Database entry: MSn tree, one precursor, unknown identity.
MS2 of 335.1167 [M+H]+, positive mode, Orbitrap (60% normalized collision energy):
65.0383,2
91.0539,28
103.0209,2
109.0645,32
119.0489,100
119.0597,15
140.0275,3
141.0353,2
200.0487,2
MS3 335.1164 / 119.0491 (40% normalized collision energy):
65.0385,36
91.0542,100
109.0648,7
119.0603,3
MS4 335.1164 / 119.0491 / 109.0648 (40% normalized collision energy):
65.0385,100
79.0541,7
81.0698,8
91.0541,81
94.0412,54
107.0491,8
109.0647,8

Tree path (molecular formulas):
C15H19N4O3S+, minus C7H12N4O2S gives C8H7O+
Formula	C15H18N4O3S
Smiles	COC(=O)CSc1nnc(CNC(=O)c2cccc(C)c2)n1C
